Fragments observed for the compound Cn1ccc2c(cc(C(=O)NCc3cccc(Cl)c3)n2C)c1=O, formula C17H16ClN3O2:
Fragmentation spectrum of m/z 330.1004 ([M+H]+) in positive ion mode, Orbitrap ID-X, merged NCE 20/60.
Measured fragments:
TALL:
163.086 330.100
MEDIUM:
122.060 125.015 148.063 161.071 162.079
